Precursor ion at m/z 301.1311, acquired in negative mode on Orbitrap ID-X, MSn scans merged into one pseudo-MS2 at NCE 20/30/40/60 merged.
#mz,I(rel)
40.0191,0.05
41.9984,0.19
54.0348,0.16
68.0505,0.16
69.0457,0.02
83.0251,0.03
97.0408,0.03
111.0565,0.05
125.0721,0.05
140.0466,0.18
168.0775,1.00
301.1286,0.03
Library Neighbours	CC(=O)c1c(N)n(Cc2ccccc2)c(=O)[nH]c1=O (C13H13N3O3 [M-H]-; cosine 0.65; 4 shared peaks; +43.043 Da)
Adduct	[M-H]-
Neutral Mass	302.1379
Candidate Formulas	C15H18N4O3 (+1.6 ppm), C12H25ClF2N2S (-3.7 ppm), C13H23N2O4P (-3.9 ppm), C11H22F3N2O2P (+4.2 ppm); 16 CHNOPSFCl formulas within 5 ppm
Formula	C15H18N4O3
Groups	methoxy, benzene ring, pyrimidine
Smiles	CCN(N=Cc1ccc(OC)cc1)c1cc(=O)n(C)c(=O)[nH]1
